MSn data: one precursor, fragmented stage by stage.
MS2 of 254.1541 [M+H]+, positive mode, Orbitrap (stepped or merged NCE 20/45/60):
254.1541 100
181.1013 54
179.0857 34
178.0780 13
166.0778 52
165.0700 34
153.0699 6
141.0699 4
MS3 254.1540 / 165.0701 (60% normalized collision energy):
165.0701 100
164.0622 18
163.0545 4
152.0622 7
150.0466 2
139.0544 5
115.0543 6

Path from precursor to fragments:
C17H20NO+, minus C4H11NO gives C13H9+
Best-fit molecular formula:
C17H19NO
To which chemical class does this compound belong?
Amines
Please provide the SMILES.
CN1CCOC(c2ccccc2)c2ccccc2C1
Putative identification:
Nefopam
